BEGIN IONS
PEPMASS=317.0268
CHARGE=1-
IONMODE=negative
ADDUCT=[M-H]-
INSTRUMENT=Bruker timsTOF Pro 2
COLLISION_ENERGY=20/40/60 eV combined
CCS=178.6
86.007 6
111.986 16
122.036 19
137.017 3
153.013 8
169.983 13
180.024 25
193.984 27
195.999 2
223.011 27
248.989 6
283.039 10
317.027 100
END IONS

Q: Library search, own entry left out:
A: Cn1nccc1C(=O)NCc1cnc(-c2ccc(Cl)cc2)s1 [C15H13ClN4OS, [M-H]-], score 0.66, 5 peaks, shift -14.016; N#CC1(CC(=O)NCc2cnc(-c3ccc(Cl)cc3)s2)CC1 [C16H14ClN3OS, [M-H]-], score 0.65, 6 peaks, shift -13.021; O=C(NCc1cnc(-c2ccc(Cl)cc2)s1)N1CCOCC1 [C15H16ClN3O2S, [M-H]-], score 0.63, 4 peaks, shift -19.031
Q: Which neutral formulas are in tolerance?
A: C13H11N4O2PS (+0.1 ppm), C14H11ClN4OS (-0.4 ppm), C19H10O3S (-3.1 ppm), C8H13ClF2N4O3S (-7.6 ppm); 89 CHNOPSFCl formulas within 10 ppm
Q: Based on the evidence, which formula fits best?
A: C14H11ClN4OS
Q: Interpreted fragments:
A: 248.989 C11H6ClN2OS-, 223.011 C10H8ClN2S-, 193.984 C9H5ClNS-, 122.036 C5H4N3O-, 86.007 C3H4NS-
Q: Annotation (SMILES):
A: c1cc(-c2ncc(CNC(=O)c3cc[nH]n3)s2)ccc1Cl
